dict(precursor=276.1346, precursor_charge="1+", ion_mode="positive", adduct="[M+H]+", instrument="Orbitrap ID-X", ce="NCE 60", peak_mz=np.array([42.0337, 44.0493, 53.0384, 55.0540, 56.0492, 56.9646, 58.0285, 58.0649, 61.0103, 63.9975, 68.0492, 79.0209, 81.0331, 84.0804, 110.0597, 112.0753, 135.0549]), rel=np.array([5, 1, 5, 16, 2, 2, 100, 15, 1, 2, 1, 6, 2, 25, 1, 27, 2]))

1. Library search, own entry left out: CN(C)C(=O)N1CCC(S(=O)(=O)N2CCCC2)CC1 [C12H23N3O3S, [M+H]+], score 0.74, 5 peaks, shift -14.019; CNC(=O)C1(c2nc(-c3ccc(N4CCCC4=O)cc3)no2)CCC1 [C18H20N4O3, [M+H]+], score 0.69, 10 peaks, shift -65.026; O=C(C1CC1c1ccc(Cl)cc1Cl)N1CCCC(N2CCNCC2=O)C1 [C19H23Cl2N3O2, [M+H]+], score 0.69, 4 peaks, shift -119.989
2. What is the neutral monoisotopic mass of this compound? 275.1270
3. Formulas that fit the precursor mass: C14H17N3O3 (+1.2 ppm), C12H22NO4P (-4.8 ppm), C8H18N7O2P (+5.0 ppm); 10 CHNOPSFCl formulas within 5 ppm
4. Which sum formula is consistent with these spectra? C14H17N3O3
5. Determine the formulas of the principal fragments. 112.0753 C6H10NO+; 84.0804 C5H10N+; 58.0649 C3H8N+; 58.0285 C2H4NO+; 55.0540 C4H7+
6. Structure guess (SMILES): Cc1cc(-c2noc(C3(C(=O)NC)CCC3)n2)c(C)o1
7. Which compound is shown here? 1-[3-(2,5-dimethylfuran-3-yl)-1,2,4-oxadiazol-5-yl]-N-methylcyclobutane-1-carboxamide
